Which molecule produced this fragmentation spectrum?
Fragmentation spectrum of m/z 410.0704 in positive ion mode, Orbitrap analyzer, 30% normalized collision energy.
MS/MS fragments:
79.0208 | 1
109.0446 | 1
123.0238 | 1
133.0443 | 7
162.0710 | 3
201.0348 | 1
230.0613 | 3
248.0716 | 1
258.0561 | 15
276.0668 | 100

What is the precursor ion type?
[M+H]+
Which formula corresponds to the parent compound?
C21H13ClFN3O3
Structure, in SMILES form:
O=C(Cn1cccc(-c2nc(-c3ccccc3Cl)no2)c1=O)c1ccc(F)cc1
